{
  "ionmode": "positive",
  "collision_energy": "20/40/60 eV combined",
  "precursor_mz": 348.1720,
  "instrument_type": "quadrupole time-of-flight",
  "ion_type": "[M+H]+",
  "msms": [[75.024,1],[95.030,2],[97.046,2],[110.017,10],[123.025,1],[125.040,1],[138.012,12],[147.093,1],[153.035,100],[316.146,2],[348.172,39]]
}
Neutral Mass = 347.1645
Precursor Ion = C18H23FN3O3+
Fragments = 153.035 C8H6FO2+
Formula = C18H22FN3O3
Rdbe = 9
Groups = amide; methoxy; benzene ring; pyrrolidine; pyrazole; aryl fluoride
Smiles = COCC1CN(C(=O)c2c(F)cccc2OC)CC1c1cnn(C)c1
